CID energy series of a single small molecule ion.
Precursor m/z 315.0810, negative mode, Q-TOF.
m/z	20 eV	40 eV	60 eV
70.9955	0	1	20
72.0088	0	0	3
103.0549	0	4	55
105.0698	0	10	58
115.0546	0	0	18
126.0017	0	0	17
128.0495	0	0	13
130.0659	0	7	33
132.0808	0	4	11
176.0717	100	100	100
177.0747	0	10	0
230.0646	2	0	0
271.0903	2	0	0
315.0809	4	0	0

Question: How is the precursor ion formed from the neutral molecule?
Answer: [M-H]-
Question: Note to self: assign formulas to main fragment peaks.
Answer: 176.0717 C10H10NO2-, 132.0808 C9H10N-, 130.0659 C9H8N-, 128.0495 C9H6N-, 126.0017 C5H4NOS-, 115.0546 C9H7-, 105.0698 C8H9-, 103.0549 C8H7-
Question: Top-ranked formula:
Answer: C16H16N2O3S
Question: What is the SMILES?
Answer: c1sc(C)nc1CC(=O)N1Cc2ccccc2CC1C(=O)O
Question: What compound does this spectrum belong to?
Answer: 2-[2-(2-methyl-1,3-thiazol-4-yl)acetyl]-1,2,3,4-tetrahydroisoquinoline-3-carboxylic acid
